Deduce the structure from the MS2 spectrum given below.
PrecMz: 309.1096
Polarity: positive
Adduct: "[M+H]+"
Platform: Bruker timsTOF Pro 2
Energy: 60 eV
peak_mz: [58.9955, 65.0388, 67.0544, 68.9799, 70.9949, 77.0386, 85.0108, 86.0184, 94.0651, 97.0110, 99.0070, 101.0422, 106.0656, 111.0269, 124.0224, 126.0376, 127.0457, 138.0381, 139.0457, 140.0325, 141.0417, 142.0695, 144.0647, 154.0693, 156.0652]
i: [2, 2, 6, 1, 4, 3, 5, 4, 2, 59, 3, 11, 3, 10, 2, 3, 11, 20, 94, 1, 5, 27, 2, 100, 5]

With [M+H]+ as the ion type, we get M = 309.1096 - 1.0073 = 308.1023.
Accurate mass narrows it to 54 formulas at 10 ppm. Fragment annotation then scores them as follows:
C12H21FN2O2S2 -1.7 ppm, 97%
C15H20N2OS2 +2.0 ppm, 97%
C10H15F3N6S -2.5 ppm, 100%
C12H18F2N2O3S +5.5 ppm, 100%
C11H20N2O6S -6.1 ppm, 100%
Tie-break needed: C15H20N2OS2 = C10H15F3N6S on fragment coverage. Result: C15H20N2OS2 (+2.0 ppm, RDBE 7).
Product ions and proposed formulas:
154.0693 C8H12NS+, loss of C7H9NOS
142.0695 C7H12NS+, loss of C8H9NOS
139.0457 C7H9NS+, loss of C8H12NOS
138.0381 C7H8NS+, loss of C8H13NOS
97.0110 C5H5S+, loss of C10H16N2OS
Give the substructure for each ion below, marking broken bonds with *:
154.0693 *CCc1nc(CC)c(C)s1
142.0695 *Cc1nc(CC)c(C)s1
139.0457 *Cc1nc(CC)c(C)s1
138.0381 *Cc1nc(CC)c(C)s1
Identified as CCc1nc(CCNC(=O)CCc2ccsc2)sc1C (molecular formula C15H20N2OS2).
